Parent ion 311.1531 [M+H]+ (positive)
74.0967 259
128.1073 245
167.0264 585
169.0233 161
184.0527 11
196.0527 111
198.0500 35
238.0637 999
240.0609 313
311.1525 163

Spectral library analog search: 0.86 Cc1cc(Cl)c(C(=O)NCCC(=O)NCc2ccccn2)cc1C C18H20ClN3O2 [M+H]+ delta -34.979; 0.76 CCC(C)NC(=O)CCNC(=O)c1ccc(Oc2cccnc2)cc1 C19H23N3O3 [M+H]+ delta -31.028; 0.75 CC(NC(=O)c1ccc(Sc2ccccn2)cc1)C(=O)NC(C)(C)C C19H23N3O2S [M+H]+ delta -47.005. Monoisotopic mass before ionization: 310.1448. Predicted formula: C16H23ClN2O2. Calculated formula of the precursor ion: C16H24ClN2O2+. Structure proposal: CCN(CC)C(=O)CCNC(=O)c1cc(C)c(C)cc1Cl. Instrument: Bruker timsTOF Pro 2. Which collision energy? 20 eV. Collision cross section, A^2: 177.1.
